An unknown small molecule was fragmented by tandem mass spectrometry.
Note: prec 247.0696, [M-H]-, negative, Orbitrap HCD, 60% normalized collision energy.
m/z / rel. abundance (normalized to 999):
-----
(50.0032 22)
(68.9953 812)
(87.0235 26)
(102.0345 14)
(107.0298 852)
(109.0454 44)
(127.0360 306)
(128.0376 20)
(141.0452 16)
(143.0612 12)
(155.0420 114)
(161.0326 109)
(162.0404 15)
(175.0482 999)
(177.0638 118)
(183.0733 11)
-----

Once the [M-H]- adduct is accounted for, M = 247.0696 + 1.0073 = 248.0769 Da.
Candidates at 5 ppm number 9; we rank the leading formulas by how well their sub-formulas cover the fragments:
C10H11F3N2O2 -1.6 ppm, 99%
C5H12ClF3N6 +1.9 ppm, 62%
C13H10F2N2O +3.1 ppm, 41%
C7H12N4O6 +4.8 ppm, 39%
C8H8N8O2 -0.6 ppm, 38%
m/z 175.0482: C7H6F3N2- (C10H11F3N2O2); unassigned (C5H12ClF3N6).
Top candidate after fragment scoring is C10H11F3N2O2 at -1.6 ppm with RDBE 5.
My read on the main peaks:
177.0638 C7H8F3N2-, loss of C3H2O2
175.0482 C7H6F3N2-, loss of C3H4O2
161.0326 C6H4F3N2-, loss of C4H6O2
155.0420 C7H5F2N2-, loss of C3H5FO2
68.9953 CF3-, loss of C9H10N2O2
Taken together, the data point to CC(C(=O)O)n1nc(C(F)(F)F)cc1C1CC1 (C10H11F3N2O2).
Stereoisomers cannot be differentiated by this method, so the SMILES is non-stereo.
